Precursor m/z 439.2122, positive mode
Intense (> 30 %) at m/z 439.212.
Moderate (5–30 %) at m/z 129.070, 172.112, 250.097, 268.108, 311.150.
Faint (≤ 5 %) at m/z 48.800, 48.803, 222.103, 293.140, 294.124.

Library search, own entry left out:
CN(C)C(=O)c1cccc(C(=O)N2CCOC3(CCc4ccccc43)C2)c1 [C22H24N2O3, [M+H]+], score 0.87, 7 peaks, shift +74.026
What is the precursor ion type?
[M+H]+
Which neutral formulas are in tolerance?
C27H26N4O2 (-1.5 ppm), C18H28FN8O2P (-1.7 ppm), C14H25F3N10O3 (-3.2 ppm); 73 CHNOPSFCl formulas within 5 ppm
MolecularFormula:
C27H26N4O2
Which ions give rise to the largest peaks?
311.150 C17H19N4O2+, 294.124 C17H16N3O2+, 268.108 C15H14N3O2+, 250.097 C15H12N3O+, 172.112 C12H14N+, 129.070 C10H9+
Annotation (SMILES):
c1ccc2c(c1)CCC21CN(C(=O)c2cc(-c3ccccc3)nc3c2c(C)nn3C)CCO1
Instrument:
Orbitrap ID-X
CE:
20% (normalized)
